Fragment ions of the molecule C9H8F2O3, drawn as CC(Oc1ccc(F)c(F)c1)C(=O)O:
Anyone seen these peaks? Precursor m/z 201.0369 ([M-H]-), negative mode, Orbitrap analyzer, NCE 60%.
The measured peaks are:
129.0160 999 C6H3F2O-
89.0033 500 C6HO-
109.0097 108 C6H2FO-
101.0210 29 C5H3F2-
